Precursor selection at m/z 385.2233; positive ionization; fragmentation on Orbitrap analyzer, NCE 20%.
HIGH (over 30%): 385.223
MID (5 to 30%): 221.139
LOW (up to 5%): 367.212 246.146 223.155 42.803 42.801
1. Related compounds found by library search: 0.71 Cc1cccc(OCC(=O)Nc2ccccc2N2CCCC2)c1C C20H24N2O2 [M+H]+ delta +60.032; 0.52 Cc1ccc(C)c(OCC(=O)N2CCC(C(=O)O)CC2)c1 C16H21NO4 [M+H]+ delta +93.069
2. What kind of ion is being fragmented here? [M+H]+
3. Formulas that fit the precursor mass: C21H28N4O3 (-0.3 ppm), C16H29ClN8O (+1.9 ppm), C14H34ClN6O2P (-2.4 ppm), C16H28F4N4O2 (+3.1 ppm), C16H37ClN4S2 (+3.1 ppm); 28 CHNOPSFCl formulas within 5 ppm
4. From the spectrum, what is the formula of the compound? C21H28N4O3
5. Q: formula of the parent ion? C21H29N4O3+
6. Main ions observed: 223.155 C11H19N4O+, 221.139 C11H17N4O+
7. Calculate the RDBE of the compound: 10
8. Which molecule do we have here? N-[1-ETHYL-6-OXO-5-(PIPERIDIN-1-YL)-1,6-DIHYDROPYRIDAZIN-4-YL]-2-(4-ETHYLPHENOXY)ACETAMIDE
9. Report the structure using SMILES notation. CCc1ccc(OCC(=O)Nc2cnn(CC)c(=O)c2N2CCCCC2)cc1
